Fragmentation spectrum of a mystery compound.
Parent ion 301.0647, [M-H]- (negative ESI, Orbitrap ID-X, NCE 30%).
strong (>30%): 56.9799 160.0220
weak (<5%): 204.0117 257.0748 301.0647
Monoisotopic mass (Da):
302.0725
Which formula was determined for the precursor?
C15H13N2O3S-
Annotate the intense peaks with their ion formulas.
160.0220 C9H6NS-
Looking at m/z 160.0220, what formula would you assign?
C9H6NS-
The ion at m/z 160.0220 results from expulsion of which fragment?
C6H7NO3
Elemental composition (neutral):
C15H14N2O3S
Total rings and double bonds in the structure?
10
Which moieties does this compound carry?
carboxylic acid, amide, benzene ring, pyrrolidine
Structure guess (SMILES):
O=C(O)C1CCN(C(=O)c2cc(-c3ccccc3)ns2)C1
State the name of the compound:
1-(3-phenyl-1,2-thiazole-5-carbonyl)pyrrolidine-3-carboxylic acid
